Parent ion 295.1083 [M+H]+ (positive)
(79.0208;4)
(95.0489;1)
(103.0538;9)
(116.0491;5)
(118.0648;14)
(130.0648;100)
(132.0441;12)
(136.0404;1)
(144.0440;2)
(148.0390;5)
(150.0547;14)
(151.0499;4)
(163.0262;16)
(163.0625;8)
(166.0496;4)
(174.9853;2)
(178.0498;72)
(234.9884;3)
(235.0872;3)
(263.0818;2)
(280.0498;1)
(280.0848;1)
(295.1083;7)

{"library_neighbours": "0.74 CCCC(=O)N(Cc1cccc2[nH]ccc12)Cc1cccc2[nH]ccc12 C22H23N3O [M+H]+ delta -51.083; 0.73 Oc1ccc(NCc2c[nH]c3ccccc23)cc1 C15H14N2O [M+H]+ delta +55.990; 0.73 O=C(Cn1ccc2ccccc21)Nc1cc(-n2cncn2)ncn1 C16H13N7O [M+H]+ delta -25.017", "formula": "C17H14N2O3", "fragments": "178.0498 C9H8NO3+, 163.0262 C8H5NO3+, 150.0547 C8H8NO2+, 130.0648 C9H8N+, 118.0648 C8H8N+", "smiles": "COc1cc2c(cc1O)N=CC1Cc3ccccc3N1C2=O", "instrument": "Orbitrap ID-X", "collision_energy": "NCE 45%"}
